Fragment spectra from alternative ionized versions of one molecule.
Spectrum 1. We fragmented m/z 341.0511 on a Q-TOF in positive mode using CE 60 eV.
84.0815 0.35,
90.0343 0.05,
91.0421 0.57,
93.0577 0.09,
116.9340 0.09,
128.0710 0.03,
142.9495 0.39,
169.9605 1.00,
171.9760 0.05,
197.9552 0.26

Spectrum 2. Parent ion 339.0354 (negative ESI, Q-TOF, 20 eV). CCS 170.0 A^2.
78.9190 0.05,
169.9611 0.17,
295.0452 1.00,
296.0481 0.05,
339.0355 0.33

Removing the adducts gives 340.0438 from 341.0511 as [M+H]+, 340.0427 from 339.0354 as [M-H]-.
Molecular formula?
C14H17BrN2O3
Dominant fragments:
from the [M-H]- precursor, 295.0452 C13H16BrN2O-; 169.9611 C6H5BrN-; 78.9190 Br-
Structure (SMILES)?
Cc1c(Br)cncc1C(=O)N1CCCCC1CC(=O)O
